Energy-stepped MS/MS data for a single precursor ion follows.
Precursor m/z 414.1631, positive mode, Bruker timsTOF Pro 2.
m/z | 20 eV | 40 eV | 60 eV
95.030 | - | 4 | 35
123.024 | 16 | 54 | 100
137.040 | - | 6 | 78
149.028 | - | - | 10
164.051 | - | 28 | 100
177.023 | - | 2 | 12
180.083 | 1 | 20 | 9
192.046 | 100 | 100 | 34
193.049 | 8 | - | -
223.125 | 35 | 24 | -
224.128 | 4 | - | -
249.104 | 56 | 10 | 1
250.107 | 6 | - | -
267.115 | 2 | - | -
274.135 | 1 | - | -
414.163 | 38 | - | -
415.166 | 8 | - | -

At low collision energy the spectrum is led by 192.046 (C10H7FNO2+); at high energy, 123.024 (C7H4FO+) takes over.
Q: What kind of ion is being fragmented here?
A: [M+H]+
Q: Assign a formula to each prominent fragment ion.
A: 223.125 C12H16FN2O+, 192.046 C10H7FNO2+, 164.051 C9H7FNO+, 137.040 C8H6FO+, 123.024 C7H4FO+, 95.030 C6H4F+
Q: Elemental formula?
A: C22H21F2N3O3
Q: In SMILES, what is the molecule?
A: COc1ccc(F)c2[nH]c(C(=O)N3CCCN(C(=O)c4cccc(F)c4)CC3)cc12
